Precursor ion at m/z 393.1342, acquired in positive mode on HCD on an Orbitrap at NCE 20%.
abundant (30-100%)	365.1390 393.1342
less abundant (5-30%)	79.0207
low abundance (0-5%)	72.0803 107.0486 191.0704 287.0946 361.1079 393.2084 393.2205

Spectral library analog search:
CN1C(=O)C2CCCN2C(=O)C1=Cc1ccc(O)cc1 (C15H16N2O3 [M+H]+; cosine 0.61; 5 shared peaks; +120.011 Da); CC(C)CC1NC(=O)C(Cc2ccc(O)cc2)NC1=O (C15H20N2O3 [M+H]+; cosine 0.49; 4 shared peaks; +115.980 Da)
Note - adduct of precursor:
[M+H-H2O]+
Neutral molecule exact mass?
410.1366
Predicted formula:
C23H22O7
Assigned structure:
COc1cc2c(cc1OC)C1(O)C(=O)c3ccc4c(c3OC1CO2)C1C(O4)C1(C)C
What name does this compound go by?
Sarcolobine
Anyone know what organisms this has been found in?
Sarcolobus globosus
